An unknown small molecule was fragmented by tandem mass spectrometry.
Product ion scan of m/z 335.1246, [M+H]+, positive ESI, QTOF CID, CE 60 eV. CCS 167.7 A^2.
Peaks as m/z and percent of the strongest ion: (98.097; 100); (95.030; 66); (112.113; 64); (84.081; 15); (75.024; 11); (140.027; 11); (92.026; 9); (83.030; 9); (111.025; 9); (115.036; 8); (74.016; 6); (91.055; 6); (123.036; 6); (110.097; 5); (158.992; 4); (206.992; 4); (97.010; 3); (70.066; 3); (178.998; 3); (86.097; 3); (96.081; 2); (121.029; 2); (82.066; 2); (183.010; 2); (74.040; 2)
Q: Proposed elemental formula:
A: C14H20F2N2O3S
Q: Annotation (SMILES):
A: O=S(=O)(NCCN1CCCCC1)c1ccccc1OC(F)F
